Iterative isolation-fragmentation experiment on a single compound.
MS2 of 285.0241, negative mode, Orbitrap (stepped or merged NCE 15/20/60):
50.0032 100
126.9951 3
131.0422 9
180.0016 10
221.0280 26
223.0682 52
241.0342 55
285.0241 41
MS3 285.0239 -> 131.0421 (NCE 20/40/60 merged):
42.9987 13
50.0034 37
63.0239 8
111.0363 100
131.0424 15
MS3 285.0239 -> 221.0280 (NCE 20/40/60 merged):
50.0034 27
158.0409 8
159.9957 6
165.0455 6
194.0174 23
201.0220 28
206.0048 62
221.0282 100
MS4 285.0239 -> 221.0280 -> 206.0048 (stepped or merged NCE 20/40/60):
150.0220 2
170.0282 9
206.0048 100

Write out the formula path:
C12H8ClF2N2O2- -(C7H3ClO2)-> C5H5F2N2-
C12H8ClF2N2O2- -(CHFO2)-> C11H7ClFN2- -(CH3)-> C10H4ClFN2-
Question: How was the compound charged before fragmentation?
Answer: [M-H]-
Question: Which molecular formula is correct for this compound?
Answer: C12H9ClF2N2O2
Question: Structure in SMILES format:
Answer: Cc1nn(-c2ccccc2Cl)c(C(F)F)c1C(=O)O
